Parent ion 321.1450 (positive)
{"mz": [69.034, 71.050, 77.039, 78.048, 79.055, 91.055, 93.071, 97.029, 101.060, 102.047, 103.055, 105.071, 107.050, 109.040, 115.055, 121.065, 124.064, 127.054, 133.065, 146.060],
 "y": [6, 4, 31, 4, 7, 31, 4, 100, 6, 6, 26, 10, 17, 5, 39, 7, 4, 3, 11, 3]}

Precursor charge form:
[M+H]+
Formulas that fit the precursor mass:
C16H20N2O5 (+1.6 ppm), C17H16N6O (-2.6 ppm), C16H20F4O2 (-6.9 ppm), C9H20F4N6S (-9.1 ppm); 47 CHNOPSFCl formulas within 10 ppm
Elemental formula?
C16H20N2O5
Assigned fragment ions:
133.065 C9H9O+; 121.065 C8H9O+; 115.055 C9H7+; 107.050 C7H7O+; 105.071 C8H9+; 103.055 C8H7+; 91.055 C7H7+; 77.039 C6H5+
Predicted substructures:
alcohol; methoxy; benzene ring
Putative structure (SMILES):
O1CCC(OC)(c2nnc(COc3ccc(CCO)cc3)o2)C1
Which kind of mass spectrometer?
Bruker timsTOF Pro 2
Collision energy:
60 eV
CCS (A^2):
172.2
